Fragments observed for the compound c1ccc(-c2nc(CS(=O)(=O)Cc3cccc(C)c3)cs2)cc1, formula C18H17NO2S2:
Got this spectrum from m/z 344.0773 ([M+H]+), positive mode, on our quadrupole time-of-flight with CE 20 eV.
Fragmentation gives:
S 30-100% | 105.070 [C8H9+], 174.038 [C10H8NS+], 279.108, 344.077 [C18H18NO2S2+]
M 5-30% | 176.066, 278.100, 280.114
W 0-5% | 282.110
